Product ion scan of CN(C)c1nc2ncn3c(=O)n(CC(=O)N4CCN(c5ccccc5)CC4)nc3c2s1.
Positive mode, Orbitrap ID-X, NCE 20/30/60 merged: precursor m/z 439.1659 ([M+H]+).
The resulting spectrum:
• 159.091; 306 C10H11N2+
• 160.099; 287 C10H12N2+
• 179.039; 327
• 192.010; 123
• 197.049; 125
• 221.037; 347
• 222.044; 318
• 234.044; 453 C9H8N5OS+
• 244.108; 635
• 249.055; 287 C9H9N6OS+
• 277.048; 94
• 439.166; 1000 C20H23N8O2S+
